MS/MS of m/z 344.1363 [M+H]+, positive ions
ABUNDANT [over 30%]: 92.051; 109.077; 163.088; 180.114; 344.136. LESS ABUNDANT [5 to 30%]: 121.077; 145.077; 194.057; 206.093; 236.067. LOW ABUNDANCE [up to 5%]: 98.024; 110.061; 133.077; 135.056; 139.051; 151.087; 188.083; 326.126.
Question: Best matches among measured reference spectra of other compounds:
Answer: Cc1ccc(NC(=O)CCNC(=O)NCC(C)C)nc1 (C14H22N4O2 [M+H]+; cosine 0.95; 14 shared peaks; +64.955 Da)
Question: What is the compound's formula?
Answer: C16H17N5O4
Question: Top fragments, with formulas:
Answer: 206.093 C10H12N3O2+; 180.114 C9H14N3O+; 163.088 C9H11N2O+; 109.077 C6H9N2+; 92.051 C6H6N+
Question: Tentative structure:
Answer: Cc1cccc(NC(=O)CCNC(=O)Nc2cccc([N+](=O)[O-])c2)n1
Question: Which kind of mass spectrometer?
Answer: Bruker timsTOF Pro 2
Question: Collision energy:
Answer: 20/40/60 eV combined
Question: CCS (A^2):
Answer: 180.6
